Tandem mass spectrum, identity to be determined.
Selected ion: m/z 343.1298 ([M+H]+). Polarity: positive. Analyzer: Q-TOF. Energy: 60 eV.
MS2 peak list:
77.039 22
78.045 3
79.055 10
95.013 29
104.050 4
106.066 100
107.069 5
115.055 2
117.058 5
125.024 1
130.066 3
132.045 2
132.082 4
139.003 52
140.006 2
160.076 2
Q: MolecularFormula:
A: C18H18N2O5
Q: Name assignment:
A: 5-[ethyl(2-oxo-1-phenylpyrrolidin-3-yl)carbamoyl]furan-2-carboxylic acid
Q: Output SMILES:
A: CCN(C(=O)c1ccc(C(=O)O)o1)C1CCN(c2ccccc2)C1=O
